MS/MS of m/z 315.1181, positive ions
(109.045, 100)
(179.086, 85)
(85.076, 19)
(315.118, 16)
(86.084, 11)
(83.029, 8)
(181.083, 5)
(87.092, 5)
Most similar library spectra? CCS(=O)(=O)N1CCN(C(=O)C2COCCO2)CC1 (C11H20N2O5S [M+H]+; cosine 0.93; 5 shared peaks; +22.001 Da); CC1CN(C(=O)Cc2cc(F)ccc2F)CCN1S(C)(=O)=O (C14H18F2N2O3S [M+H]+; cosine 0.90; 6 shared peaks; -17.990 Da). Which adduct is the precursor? [M+H]+. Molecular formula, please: C14H19FN2O3S. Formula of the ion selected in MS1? C14H20FN2O3S+. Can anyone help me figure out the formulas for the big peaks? 109.045 C7H6F+; 87.092 C4H11N2+; 86.084 C4H10N2+; 85.076 C4H9N2+. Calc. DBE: 6. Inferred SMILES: c1ccc(F)c(CC(=O)N2CCN(S(=O)(=O)CC)CC2)c1. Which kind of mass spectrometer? Bruker timsTOF Pro 2. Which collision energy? stepped 20/40/60 eV. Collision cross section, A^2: 164.8.
